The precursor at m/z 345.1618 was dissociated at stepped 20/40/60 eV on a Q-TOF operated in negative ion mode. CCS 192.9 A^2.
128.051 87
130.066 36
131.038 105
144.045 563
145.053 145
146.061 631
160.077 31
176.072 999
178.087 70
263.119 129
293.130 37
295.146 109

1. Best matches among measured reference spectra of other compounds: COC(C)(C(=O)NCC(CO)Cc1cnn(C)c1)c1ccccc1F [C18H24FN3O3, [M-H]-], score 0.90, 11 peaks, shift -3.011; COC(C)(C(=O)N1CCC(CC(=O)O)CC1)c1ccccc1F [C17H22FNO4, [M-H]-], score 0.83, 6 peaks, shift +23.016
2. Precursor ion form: [M-H]-
3. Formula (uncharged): C19H23FN2O3
4. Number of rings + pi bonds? 9
5. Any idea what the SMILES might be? COC(C)(C(=O)NCC(CO)Cc1cccnc1)c1ccccc1F
